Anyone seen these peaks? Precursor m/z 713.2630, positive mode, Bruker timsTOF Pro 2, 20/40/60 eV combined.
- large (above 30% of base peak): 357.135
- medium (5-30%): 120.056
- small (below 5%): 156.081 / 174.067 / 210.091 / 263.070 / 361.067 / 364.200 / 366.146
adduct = [2M+H]+
formula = C21H16N4O2
smiles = O=C1CC(c2nc(-c3cccnc3)no2)CN1c1cccc2ccccc12
